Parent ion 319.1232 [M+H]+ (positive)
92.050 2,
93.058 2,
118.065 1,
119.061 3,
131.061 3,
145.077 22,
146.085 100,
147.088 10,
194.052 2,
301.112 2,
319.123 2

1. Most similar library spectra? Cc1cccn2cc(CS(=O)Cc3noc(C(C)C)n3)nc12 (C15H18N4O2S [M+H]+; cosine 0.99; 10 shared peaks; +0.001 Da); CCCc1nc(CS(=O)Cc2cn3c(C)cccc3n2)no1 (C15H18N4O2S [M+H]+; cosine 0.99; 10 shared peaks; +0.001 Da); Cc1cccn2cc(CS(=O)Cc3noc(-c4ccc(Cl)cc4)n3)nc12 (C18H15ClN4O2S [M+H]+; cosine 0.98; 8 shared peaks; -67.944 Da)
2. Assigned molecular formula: C15H18N4O2S
3. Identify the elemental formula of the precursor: C15H19N4O2S+
4. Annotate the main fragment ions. 146.085 C9H10N2+, 145.077 C9H9N2+, 119.061 C7H7N2+
5. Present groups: pyridine; imidazole
6. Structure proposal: CCCc1nc(CS(=O)Cc2cn3cccc(C)c3n2)no1
7. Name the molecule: 3-[({8-methylimidazo[1,2-a]pyridin-2-yl}methanesulfinyl)methyl]-5-propyl-1,2,4-oxadiazole
8. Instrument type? Bruker timsTOF Pro 2
9. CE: stepped 20/40/60 eV
10. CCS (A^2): 175.4
